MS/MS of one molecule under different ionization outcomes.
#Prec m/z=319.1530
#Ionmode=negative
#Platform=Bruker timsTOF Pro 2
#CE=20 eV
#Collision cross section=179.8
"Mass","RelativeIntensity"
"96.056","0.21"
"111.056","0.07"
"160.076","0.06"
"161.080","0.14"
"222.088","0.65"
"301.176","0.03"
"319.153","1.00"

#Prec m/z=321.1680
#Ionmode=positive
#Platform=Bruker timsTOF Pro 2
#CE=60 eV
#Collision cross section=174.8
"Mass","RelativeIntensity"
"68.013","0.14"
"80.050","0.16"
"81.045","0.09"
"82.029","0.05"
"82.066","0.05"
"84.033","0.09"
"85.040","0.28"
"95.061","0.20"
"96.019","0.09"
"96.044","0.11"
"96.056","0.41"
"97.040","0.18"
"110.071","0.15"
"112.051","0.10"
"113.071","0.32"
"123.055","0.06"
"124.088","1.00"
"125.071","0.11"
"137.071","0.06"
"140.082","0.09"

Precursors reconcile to 320.1603 from 319.1530 as [M-H]-, 320.1607 from 321.1680 as [M+H]+.
formula	C14H20N6O3
fragments	from the [M+H]+ precursor, 124.088 C6H10N3+; 113.071 C5H9N2O+; 96.056 C4H6N3+; 95.061 C5H7N2+; 85.040 C3H5N2O+
smiles	CCn1cc(OC2COCC2NC(=O)c2cnnn2CC)cn1
